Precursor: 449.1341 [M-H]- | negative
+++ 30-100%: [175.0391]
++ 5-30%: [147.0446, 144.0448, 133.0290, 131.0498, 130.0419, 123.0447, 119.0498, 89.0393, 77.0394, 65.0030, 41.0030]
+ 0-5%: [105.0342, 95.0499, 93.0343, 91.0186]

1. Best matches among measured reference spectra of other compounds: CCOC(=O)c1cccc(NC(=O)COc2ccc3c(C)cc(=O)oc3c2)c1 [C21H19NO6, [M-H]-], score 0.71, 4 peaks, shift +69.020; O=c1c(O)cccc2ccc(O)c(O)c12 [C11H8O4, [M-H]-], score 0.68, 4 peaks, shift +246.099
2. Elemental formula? C24H22N2O7
3. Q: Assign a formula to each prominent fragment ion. 175.0391 C10H7O3-, 147.0446 C9H7O2-, 144.0448 C9H6NO-, 133.0290 C8H5O2-, 131.0498 C9H7O-, 130.0419 C9H6O-, 119.0498 C8H7O-, 41.0030 C2HO-
4. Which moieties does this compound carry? carboxylic acid; amide; phenol; benzene ring; indole
5. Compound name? 5-hydroxy-N-{2-[(4-methyl-2-oxo-2H-chromen-7-yl)oxy]propanoyl}tryptophan
6. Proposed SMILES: Cc1cc(=O)oc2cc(OC(C)C(=O)NC(Cc3c[nH]c4ccc(O)cc34)C(=O)O)ccc12
7. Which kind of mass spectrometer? Orbitrap ID-X, MSn scans merged into one pseudo-MS2
8. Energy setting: merged NCE 20/30/40/60
